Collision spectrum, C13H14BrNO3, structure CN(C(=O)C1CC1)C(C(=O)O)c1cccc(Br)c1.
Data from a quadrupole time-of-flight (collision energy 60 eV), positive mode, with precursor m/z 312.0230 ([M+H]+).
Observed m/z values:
134.0369[100] "C8H6O2+" / 197.9921[30] "C8H9BrN+" / 78.0473[25] "C6H6+" / 77.0396[10] "C6H5+" / 118.0657[10] "C8H8N+" / 106.0421[10] "C7H6O+" / 119.0736[4] "C8H9N+" / 69.0338[4] "C4H5O+" / 156.9649[3] "C6H6Br+"
